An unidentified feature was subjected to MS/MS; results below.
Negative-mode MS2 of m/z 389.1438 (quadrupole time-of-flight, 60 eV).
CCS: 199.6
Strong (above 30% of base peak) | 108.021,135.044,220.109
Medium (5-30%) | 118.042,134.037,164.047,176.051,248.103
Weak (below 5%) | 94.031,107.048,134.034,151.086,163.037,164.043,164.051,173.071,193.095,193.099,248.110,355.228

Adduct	[M-H]-
Formula	C19H20F2N4O3
Smiles	O1CCCC1Cn1cc(NC(=O)C2CC(=O)N(c3ccc(F)cc3F)C2)cn1
